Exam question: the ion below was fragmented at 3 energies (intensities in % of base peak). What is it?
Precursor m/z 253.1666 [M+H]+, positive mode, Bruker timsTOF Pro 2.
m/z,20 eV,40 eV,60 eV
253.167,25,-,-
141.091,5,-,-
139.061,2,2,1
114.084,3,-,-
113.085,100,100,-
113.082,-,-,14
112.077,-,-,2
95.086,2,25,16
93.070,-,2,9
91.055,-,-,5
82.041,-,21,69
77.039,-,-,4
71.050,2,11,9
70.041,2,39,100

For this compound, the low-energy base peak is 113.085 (C6H11NO+) and the high-energy base peak is 70.041 (C2H4N3+).
{"fragments": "113.085 C6H11NO+, 113.082 C4H9N4+, 95.086 C7H11+, 82.041 C3H4N3+, 71.050 C4H7O+, 70.041 C2H4N3+", "formula": "C12H20N4O2", "smiles": "CCC1OCCCC1C(=O)N(C)Cc1nnc[nH]1"}
